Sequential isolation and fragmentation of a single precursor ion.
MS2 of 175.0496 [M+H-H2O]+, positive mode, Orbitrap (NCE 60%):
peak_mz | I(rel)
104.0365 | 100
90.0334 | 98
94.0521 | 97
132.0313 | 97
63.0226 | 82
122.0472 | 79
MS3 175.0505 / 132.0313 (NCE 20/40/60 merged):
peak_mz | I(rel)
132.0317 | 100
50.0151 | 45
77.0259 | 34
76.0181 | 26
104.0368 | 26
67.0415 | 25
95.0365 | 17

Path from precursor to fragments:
C9H7N2O2+, minus C2H3O gives C7H4N2O+
- Assigned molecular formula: C9H8N2O3
- Deduced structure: COc1ccn2ccnc2c1C(=O)O
- What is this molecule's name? 7-METHOXYIMIDAZO[1,2-A]PYRIDINE-8-CARBOXYLIC ACID
